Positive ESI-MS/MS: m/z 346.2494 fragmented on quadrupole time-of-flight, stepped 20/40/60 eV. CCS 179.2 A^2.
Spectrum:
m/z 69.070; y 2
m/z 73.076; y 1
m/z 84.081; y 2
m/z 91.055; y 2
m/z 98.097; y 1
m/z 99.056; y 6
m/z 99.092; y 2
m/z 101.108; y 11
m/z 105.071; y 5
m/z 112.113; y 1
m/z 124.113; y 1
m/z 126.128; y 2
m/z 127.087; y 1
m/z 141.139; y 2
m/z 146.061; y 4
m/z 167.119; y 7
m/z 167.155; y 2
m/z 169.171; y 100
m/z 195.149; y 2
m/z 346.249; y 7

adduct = [M+H]+
formula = C20H31N3O2
smiles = COCc1ccccc1CNC(=O)N1CCCN(C2CCCC2)CC1
